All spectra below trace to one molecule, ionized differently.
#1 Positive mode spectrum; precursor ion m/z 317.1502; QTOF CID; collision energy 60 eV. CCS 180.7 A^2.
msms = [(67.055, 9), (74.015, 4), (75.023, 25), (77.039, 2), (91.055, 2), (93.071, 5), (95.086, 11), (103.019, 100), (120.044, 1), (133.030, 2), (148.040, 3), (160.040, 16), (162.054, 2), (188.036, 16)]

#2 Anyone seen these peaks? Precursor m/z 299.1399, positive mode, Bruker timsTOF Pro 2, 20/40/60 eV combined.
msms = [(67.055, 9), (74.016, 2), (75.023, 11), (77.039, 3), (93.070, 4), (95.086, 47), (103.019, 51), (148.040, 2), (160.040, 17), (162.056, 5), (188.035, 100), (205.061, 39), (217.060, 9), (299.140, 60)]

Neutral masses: 316.1429 from 317.1502 as [M+H]+, 316.1432 from 299.1399 as [M+H-H2O]+.
Question: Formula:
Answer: C17H20N2O4
Question: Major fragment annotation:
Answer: from the [M+H]+ precursor, 188.036 C10H6NO3+, 160.040 C9H6NO2+, 103.019 C7H3O+, 95.086 C7H11+, 75.023 C6H3+
Question: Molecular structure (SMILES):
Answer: c1(C(=O)NCC2CCCCC2O)ccc2c(c1)C(=O)N(C)C2=O
